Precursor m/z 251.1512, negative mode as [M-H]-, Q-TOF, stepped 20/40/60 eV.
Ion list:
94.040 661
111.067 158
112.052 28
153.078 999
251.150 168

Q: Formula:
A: C12H20N4O2
Q: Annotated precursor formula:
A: C12H19N4O2-
Q: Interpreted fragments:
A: 153.078 C6H9N4O-, 111.067 C4H7N4-, 94.040 C4H4N3-
Q: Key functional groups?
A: amide, alcohol
Q: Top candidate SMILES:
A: CC(NC(=O)CC1(O)CCCCC1)c1nc[nH]n1
